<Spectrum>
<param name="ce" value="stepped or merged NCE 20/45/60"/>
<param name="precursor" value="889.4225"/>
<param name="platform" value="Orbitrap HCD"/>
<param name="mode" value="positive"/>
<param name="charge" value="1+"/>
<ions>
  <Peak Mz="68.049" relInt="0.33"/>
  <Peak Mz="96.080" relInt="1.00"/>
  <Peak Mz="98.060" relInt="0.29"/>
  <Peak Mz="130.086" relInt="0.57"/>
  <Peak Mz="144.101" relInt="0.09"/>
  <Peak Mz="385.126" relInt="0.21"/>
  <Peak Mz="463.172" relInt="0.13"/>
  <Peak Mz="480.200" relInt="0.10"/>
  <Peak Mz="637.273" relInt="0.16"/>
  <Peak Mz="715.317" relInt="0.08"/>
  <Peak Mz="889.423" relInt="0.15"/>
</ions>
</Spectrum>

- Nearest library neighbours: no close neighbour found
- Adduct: [M+H]+
- Molecular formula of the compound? C49H54F2N8O6
- Major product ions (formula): 637.273 C36H35F2N6O3+; 130.086 C6H12NO2+
- Class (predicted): Fluorenes
- Proposed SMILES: COC(=O)NC(C(=O)N1CC2(CC2)CC1c1ncc(-c2ccc3c(c2)C(F)(F)c2cc(-c4ccc5nc(C6C7CCC(C7)N6C(=O)C(NC(=O)OC)C(C)C)[nH]c5c4)ccc2-3)[nH]1)C(C)C
- What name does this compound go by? Ledipasvir
